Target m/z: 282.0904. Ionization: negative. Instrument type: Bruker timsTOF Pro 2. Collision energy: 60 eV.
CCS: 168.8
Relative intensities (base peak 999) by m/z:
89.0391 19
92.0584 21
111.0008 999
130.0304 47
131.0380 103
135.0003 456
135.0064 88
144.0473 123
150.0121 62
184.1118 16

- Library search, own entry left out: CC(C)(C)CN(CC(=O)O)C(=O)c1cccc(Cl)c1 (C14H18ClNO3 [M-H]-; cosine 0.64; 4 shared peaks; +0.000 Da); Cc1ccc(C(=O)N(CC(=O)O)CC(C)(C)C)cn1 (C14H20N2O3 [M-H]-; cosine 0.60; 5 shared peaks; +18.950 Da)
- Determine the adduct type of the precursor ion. [M-H]-
- Monoisotopic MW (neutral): 283.0975
- Based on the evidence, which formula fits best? C14H18ClNO3
- Which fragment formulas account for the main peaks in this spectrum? 150.0121 C8H5ClN-, 144.0473 C9H6NO-, 131.0380 C8H5NO-, 130.0304 C8H4NO-, 111.0008 C6H4Cl-
- how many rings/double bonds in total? 6
- Annotated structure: CC(C)(C)CN(CC(=O)O)C(=O)c1ccc(Cl)cc1
- Which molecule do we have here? 2-[1-(4-chlorophenyl)-N-(2,2-dimethylpropyl)formamido]acetic acid
